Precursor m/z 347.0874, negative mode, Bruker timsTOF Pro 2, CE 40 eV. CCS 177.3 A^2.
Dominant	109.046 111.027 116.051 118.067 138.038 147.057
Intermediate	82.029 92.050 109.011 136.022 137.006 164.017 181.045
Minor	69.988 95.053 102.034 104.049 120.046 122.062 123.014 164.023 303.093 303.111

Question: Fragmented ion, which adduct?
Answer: [M-H]-
Question: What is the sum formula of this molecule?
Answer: C17H17FN2O3S
Question: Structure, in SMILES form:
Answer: O=C(O)C1CCC(=O)N(CCc2ccccc2F)C1c1cscn1
